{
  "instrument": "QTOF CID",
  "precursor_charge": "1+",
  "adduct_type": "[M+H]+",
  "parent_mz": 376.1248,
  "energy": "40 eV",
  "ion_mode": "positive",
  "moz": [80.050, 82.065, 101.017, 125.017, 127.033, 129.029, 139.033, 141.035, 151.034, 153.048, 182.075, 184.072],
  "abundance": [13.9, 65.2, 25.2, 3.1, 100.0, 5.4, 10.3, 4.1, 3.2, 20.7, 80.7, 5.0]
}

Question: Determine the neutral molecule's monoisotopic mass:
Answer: 375.1165
Question: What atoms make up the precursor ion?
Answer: C17H19FN5O2S+
Question: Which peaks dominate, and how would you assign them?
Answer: 182.075 C8H12N3S+; 127.033 C5H7N2S+; 82.065 C5H8N+
Question: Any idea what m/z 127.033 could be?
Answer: C5H7N2S+
Question: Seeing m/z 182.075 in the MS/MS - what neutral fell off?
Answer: C9H7FN2O2
Question: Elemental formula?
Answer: C17H18FN5O2S
Question: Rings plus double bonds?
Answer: 11
Question: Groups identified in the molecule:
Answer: tertiary amine; aniline nitrogen; benzene ring; piperazine; thiazole; aryl fluoride
Question: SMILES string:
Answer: Fc1ccc(OCc2noc(CN3CCN(c4nccs4)CC3)n2)cc1
